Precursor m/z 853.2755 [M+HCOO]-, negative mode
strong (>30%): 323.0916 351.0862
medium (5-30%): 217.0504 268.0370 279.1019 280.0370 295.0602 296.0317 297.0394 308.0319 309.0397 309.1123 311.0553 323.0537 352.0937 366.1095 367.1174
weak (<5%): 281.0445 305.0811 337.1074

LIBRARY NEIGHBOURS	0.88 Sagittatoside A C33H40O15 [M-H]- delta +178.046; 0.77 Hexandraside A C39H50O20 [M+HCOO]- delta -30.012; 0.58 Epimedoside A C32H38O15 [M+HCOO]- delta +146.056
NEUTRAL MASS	808.2790
FORMULA	C38H48O19
NP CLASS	Shikimates and Phenylpropanoids > Flavonoids > Flavonols
GROUPS	phenol; alcohol; methoxy; glycoside; benzene ring; prenyl
NAME	Epimedin B
SMILES	COc1ccc(-c2oc3c(CC=C(C)C)c(OC4OC(CO)C(O)C(O)C4O)cc(O)c3c(=O)c2OC2OC(C)C(O)C(O)C2OC2OCC(O)C(O)C2O)cc1
MAIN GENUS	Epimedium
INSTRUMENT	Orbitrap ID-X
COLLISION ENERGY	60% (normalized)
